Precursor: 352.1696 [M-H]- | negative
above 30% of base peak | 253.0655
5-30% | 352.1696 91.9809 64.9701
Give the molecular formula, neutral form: C17H27N3O3S
What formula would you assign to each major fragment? 253.0655 C11H13N2O3S-, 91.9809 CH2NO2S-, 64.9701 HO2S-
Name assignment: 2-{[(4-methylpiperidin-1-yl)sulfonyl]amino}-N-(2,4,6-trimethylphenyl)acetamide
Best-matching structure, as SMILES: C1CN(S(=O)(=O)NCC(=O)Nc2c(C)cc(C)cc2C)CCC1C
Instrument: Bruker timsTOF Pro 2
Which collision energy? stepped 20/40/60 eV
Collision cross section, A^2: 191.5
